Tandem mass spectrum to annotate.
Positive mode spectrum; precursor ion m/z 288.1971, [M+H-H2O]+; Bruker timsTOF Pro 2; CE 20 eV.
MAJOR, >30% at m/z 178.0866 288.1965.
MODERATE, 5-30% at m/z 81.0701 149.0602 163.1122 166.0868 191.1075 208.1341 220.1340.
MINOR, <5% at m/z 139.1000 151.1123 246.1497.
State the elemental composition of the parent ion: C18H26NO2+. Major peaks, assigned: 220.1340 C13H18NO2+, 208.1341 C12H18NO2+, 191.1075 C12H15O2+, 178.0866 C10H12NO2+, 166.0868 C9H12NO2+, 163.1122 C11H15O+, 149.0602 C9H9O2+, 81.0701 C6H9+. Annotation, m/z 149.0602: C9H9O2+. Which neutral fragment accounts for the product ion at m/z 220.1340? C5H8. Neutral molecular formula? C18H27NO3. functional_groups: amide; alcohol; benzene ring. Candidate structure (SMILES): C1CC1(CO)CCNC(=O)COc1cc(C(C)C)ccc1C.
